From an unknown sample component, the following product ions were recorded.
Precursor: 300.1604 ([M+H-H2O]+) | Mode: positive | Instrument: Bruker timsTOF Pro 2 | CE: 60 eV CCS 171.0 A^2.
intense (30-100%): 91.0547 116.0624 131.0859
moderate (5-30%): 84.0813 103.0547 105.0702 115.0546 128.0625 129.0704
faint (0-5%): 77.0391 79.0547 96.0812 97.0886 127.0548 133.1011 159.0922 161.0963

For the [M+H-H2O]+ case the neutral comes to 300.1604 + 17.0033 = 317.1637 Da.
There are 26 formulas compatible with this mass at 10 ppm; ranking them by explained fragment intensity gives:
C16H20FN5O -4.7 ppm, 99%
C11H20FN7O3 +8.0 ppm, 99%
C13H21F2N5O2 -8.3 ppm, 99%
C14H25FN3O2P -9.9 ppm, 99%
C18H23NO4 +3.1 ppm, 98%
Coverage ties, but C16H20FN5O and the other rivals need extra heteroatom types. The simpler C18H23NO4 is right (+3.1 ppm; RDBE 8).
Fragment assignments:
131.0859 C10H11+, loss of C8H11NO3
129.0704 C10H9+, loss of C8H13NO3
128.0625 C10H8+, loss of C8H14NO3
116.0624 C9H8+, loss of C9H14NO3
115.0546 C9H7+, loss of C9H15NO3
105.0702 C8H9+, loss of C10H13NO3
91.0547 C7H7+, loss of C11H15NO3; benzyl/tropylium
Bond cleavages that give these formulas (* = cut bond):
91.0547 *Cc1ccccc1
Hence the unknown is O=C(O)CC1CN(C(=O)C2(Cc3ccccc3)CCC2)CCO1, corresponding to C18H23NO4.
Closely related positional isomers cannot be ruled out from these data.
